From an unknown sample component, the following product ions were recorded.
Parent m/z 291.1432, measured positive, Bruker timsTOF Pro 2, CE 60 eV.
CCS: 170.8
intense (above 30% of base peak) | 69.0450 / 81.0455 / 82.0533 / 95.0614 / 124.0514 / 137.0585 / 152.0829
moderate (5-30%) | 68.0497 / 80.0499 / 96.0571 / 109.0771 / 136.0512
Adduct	[M+H]+
Formula	C12H17F3N4O
Smiles	CCc1nn(C)cc1NC(=O)NCC1CC1C(F)(F)F
